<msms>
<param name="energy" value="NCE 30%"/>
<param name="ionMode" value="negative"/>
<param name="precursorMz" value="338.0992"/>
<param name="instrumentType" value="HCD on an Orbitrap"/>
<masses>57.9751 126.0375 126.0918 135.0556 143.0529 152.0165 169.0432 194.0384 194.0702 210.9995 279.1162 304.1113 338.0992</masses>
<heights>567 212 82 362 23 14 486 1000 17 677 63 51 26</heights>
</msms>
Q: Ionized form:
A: [M-H]-
Q: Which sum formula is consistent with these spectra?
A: C15H21N3O2S2
Q: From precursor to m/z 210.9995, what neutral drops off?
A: C7H13NO
Q: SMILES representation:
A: Cc1sc(NC(=S)NC(=O)C2CCCCC2)c(C(N)=O)c1C
